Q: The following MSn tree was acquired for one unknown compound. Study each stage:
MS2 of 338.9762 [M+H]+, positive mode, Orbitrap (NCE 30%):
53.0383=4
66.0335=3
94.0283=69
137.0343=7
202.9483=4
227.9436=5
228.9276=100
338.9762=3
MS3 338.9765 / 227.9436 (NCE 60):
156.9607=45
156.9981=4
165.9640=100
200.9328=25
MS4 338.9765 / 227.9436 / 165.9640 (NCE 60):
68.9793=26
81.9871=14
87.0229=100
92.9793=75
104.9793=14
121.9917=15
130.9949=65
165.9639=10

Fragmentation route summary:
C14H9Cl2N2O2S+, minus C5H5NO2 gives C9H4Cl2NS+, minus CHClN gives C8H3ClS+
Identify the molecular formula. C14H8Cl2N2O2S
Inferred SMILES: O=C(NN=Cc1ccoc1)c1sc2cccc(Cl)c2c1Cl
